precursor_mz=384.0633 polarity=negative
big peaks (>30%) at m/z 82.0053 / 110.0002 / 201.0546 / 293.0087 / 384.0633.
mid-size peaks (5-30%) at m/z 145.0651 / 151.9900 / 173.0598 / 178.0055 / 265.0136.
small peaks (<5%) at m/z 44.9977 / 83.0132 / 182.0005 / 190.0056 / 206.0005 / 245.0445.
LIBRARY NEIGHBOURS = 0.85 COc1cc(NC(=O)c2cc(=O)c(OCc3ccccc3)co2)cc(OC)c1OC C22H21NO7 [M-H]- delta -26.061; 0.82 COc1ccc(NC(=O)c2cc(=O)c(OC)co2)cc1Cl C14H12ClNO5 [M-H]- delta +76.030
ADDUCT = [M-H]-
FORMULA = C20H16ClNO5
GROUPS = amide; methoxy; benzene ring; aryl chloride
SMILES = COc1ccc(Cl)cc1NC(=O)c1cc(=O)c(OCc2ccccc2)co1
INSTRUMENT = Orbitrap ID-X
COLLISION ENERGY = merged NCE 20/30/60
